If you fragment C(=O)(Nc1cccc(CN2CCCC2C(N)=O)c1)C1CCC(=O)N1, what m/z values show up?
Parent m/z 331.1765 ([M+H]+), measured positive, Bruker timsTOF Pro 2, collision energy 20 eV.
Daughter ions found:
(175.0842 4.0), (220.1419 36.1), (231.0613 4.3), (269.1734 4.1), (286.1543 100.0) (C16H20N3O2+), (286.1678 35.9), (286.1784 15.4) (C16H22N4O+)
Ion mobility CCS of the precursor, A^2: 241.5
